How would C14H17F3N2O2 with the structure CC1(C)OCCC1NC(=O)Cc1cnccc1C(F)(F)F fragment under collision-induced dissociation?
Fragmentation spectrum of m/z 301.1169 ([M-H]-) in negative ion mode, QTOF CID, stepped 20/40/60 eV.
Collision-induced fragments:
abundant (over 30%)	261.105 [C14H14FN2O2-]
less abundant (5 to 30%)	163.032 [C8H4FN2O-],160.038 [C7H5F3N-],143.025,241.098 [C14H13N2O2-],301.117 [C14H16F3N2O2-]
low abundance (up to 5%)	134.028,114.022 [C7H2N2-],145.041 [C8H5N2O-],162.023 [C8H3FN2O-]
CCS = 168.7
